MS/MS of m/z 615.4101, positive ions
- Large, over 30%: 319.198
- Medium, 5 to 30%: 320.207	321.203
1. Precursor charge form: [2M+Na]+
2. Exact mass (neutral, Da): 296.2100
3. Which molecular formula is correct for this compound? C16H28N2O3
4. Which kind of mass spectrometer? Bruker timsTOF Pro 2
5. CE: 40 eV
6. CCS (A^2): 240.2
